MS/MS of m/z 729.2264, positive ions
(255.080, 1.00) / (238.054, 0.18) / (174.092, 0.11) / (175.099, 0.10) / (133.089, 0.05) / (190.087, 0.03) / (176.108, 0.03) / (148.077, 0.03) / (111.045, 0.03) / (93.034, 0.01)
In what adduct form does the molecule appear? [2M+H]+. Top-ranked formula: C17H20N2O5S. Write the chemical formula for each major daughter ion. 238.054 C11H12NO3S+; 176.108 C11H14NO+; 174.092 C11H12NO+; 148.077 C9H10NO+; 133.089 C9H11N+. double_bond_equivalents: 9. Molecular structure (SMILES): CC(=O)N1CCCc2cc(S(=O)(=O)NC3C=CC(C(=O)O)C3)ccc21. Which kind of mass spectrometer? Bruker timsTOF Pro 2. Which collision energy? 60 eV. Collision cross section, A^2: 242.5.
